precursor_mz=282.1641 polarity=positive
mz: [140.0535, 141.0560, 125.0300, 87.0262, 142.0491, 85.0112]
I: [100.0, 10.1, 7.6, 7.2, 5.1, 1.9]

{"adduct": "[M+H]+", "candidate_formulas": "C11H24FN3O2S (-1.8 ppm), C14H23N3OS (+2.3 ppm), C19H20FN (-4.1 ppm), C10H23N3O6 (-6.6 ppm), C11H27N3OS2 (-9.7 ppm); 15 CHNOPSFCl formulas within 10 ppm", "formula": "C14H23N3OS", "smiles": "CCc1cnc(C(C)NC(=O)NCC2(CC)CC2)s1", "name": "1-[1-(5-ethyl-1,3-thiazol-2-yl)ethyl]-3-[(1-ethylcyclopropyl)methyl]urea", "instrument": "Bruker timsTOF Pro 2", "collision_energy": "40 eV", "ccs": "170.2"}
